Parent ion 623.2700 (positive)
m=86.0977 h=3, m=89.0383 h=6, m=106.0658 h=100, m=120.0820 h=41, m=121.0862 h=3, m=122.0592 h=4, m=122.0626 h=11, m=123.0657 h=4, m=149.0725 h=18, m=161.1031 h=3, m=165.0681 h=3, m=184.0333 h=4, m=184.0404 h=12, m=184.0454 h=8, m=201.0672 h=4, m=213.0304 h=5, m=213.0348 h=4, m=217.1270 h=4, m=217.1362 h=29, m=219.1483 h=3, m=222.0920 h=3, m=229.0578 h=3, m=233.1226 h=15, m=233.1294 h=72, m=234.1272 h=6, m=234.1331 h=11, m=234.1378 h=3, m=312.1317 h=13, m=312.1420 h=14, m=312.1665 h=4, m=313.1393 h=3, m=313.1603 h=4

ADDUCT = [2M+H]+
NEUTRAL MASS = 311.1304
FORMULA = C14H21N3O3S
FRAGMENTS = 149.0725 C8H9N2O+; 106.0658 C7H8N+; 89.0383 C7H5+
SMILES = CNS(=O)(=O)c1ccc(CNC(=O)NCC2CCC2)cc1
NAME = 3-(cyclobutylmethyl)-1-{[4-(methylsulfamoyl)phenyl]methyl}urea
INSTRUMENT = Bruker timsTOF Pro 2
COLLISION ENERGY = 60 eV
CCS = 241.2
